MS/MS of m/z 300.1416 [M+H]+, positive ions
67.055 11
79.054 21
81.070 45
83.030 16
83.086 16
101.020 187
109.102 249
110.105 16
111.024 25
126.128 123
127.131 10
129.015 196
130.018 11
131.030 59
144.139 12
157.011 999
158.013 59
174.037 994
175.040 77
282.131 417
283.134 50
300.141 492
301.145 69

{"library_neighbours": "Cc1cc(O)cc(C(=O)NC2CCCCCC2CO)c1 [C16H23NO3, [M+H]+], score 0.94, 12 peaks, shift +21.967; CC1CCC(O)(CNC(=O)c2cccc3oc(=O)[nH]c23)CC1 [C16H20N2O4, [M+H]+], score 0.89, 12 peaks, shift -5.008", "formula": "C15H19F2NO3", "fragments": "282.131 C15H18F2NO2+; 174.037 C7H6F2NO2+; 157.011 C7H3F2O2+; 129.015 C6H3F2O+; 109.102 C8H13+", "smiles": "O=C(NC1CCCCCC1CO)c1cc(F)c(O)c(F)c1", "name": "3,5-difluoro-4-hydroxy-N-[2-(hydroxymethyl)cycloheptyl]benzamide", "instrument": "Bruker timsTOF Pro 2", "collision_energy": "20/40/60 eV combined", "ccs": "168.8"}
